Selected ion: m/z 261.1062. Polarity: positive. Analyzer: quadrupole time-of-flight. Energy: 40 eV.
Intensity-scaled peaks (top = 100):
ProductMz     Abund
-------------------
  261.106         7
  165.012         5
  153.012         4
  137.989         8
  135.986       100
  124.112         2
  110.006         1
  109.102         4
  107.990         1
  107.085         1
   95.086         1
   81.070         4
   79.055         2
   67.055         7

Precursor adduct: [M+H]+. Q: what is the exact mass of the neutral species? 260.0983. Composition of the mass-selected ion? C14H17N2OS+. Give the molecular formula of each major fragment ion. 165.012 C7H5N2OS+, 135.986 C6H2NOS+, 109.102 C8H13+, 81.070 C6H9+, 67.055 C5H7+. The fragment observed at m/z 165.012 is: C7H5N2OS+. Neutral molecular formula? C14H16N2OS. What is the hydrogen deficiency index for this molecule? 8. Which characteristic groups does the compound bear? amide; nitrile; pyrrolidine; thiophene. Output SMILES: N#Cc1ccsc1C(=O)N1CC2CCCCC2C1.
